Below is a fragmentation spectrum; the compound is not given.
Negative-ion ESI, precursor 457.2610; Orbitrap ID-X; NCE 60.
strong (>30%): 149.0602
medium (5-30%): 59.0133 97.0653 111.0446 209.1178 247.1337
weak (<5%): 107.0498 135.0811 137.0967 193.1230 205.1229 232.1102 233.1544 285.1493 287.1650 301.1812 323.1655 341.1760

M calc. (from [M-H]-): 457.2610 + 1.0073 = 458.2683 Da
Candidates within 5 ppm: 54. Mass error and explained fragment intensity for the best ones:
C20H38N6O4S +1.6 ppm, 98%
C25H35FN4O3 -2.3 ppm, 99%
C27H38O6 +3.1 ppm, 100%
C26H39N2O3P -3.4 ppm, 99%
C25H40F2O3S +3.6 ppm, 97%
Fragment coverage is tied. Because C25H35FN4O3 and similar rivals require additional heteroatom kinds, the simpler C27H38O6 is chosen (+3.1 ppm; RDBE 9).
What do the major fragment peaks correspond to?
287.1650 C18H23O3-, loss of C9H14O3
247.1337 C15H19O3-, loss of C12H18O3
209.1178 C12H17O3-, loss of C15H20O3
149.0602 C9H9O2-, loss of C18H28O4
111.0446 C6H7O2-, loss of C21H30O4
97.0653 C6H9O-, loss of C21H28O5
59.0133 C2H3O2-, loss of C25H34O4; acetate or sugar cross-ring ion
Origin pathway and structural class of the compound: Terpenoids; Triterpenoids
Output: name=lucidenic acid A; formula=C27H38O6; smiles=CC(CCC(=O)O)C1CC(=O)C2(C)C3=C(C(=O)CC12C)C1(C)CCC(=O)C(C)(C)C1CC3O
